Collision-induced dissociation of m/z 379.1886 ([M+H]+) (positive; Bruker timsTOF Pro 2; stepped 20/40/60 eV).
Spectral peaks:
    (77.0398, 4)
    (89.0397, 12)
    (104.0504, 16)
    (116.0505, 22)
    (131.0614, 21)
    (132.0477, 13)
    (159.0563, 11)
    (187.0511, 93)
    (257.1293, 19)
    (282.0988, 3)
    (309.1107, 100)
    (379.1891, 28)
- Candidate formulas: C20H22N6O2 (+2.4 ppm), C17H26ClF3N4 (+4.0 ppm), C11H25F3N6O5 (-6.7 ppm), C25H22N4 (-8.3 ppm), C12H23FN8O5 (+10.0 ppm); 80 CHNOPSFCl formulas within 10 ppm
- Which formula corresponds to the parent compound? C20H22N6O2
- Assigned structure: Cn1cc(-c2noc(-c3cc(C4CC4)nc4onc(CC(C)(C)C)c34)n2)cn1
